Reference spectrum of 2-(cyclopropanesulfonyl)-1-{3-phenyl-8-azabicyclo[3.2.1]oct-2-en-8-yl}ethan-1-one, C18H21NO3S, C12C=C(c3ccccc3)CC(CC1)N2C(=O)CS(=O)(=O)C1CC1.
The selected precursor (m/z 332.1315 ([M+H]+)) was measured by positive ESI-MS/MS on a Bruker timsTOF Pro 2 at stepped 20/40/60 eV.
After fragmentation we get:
above 30% of base peak: [91.0548 [C7H7+] 169.1015 [C13H13+]]
5-30%: [141.0703 [C11H9+] 154.0778 [C12H10+]]
below 5%: [128.0625 [C10H8+] 153.0700 [C12H9+] 332.1323 [C18H22NO3S+] 164.0384 [C5H10NO3S+] 115.0547 [C9H7+]]
